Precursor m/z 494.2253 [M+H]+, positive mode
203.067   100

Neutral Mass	493.2177
Candidate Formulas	C22H37ClFN3O4S (+0.6 ppm), C28H29F2N3O3 (+0.7 ppm), C22H35Cl2F2N5O (-1.3 ppm); 123 CHNOPSFCl formulas within 5 ppm
Formula	C28H29F2N3O3
Fragments	203.067 C13H9F2+
Groups	ester; methoxy; tertiary amine; urea; benzene ring; piperazine; aryl fluoride
Smiles	COC(=O)C(Cc1ccccc1)NC(=O)N1CCN(C(c2ccc(F)cc2)c2ccc(F)cc2)CC1
Instrument	Orbitrap ID-X
Collision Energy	20% (normalized)
